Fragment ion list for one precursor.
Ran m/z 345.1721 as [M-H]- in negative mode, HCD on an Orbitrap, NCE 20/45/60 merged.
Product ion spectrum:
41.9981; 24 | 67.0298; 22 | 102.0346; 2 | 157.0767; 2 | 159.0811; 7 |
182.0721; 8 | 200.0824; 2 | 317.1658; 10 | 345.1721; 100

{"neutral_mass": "346.1794", "precursor_ion": "C21H21N4O-", "fragments": "182.0721 C11H8N3-; 67.0298 C3H3N2-; 41.9981 CNO-", "diagnostic_ions": "41.9981 = cyanate", "formula": "C21H22N4O", "rdbe": "13", "groups": "amide, benzene ring, pyrazole", "smiles": "CC(C)c1ccc(C=NNC(=O)c2cccc(Cn3cccn3)c2)cc1"}
